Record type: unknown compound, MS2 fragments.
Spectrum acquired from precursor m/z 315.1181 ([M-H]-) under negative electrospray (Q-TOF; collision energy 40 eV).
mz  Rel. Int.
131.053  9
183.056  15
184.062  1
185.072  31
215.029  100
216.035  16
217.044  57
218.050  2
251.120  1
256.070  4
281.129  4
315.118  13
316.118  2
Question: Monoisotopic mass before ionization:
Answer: 316.1245
Question: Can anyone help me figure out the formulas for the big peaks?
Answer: 217.044 C11H9N2OS-, 215.029 C11H7N2OS-, 185.072 C11H9N2O-, 183.056 C11H7N2O-, 131.053 C6H11OS-
Question: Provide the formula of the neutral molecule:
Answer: C17H20N2O2S
Question: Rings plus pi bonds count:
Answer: 9
Question: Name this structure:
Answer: 5-methyl-2-{[(oxan-2-yl)methyl]sulfanyl}-6-phenyl-1,4-dihydropyrimidin-4-one
Question: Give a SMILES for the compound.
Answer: Cc1c(-c2ccccc2)[nH]c(SCC2CCCCO2)nc1=O
